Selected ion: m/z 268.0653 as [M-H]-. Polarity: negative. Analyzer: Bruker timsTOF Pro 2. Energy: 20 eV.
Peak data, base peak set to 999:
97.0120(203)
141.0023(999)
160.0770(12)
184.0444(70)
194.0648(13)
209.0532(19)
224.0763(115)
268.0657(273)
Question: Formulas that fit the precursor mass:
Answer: C12H15NO4S (+1.5 ppm), C15H12ClN3 (+2.2 ppm), C16H7N5 (+9.0 ppm), C8H8F5N5 (+9.6 ppm); 23 CHNOPSFCl formulas within 10 ppm
Question: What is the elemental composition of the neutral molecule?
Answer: C12H15NO4S
Question: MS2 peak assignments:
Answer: 224.0763 C11H14NO2S-; 184.0444 C8H10NO2S-; 97.0120 C5H5S-
Question: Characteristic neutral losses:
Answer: CO2 (carbon dioxide) to 224.0763
Question: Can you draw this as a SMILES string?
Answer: Cc1cscc1C(=O)N1CCOC(CC(=O)O)C1
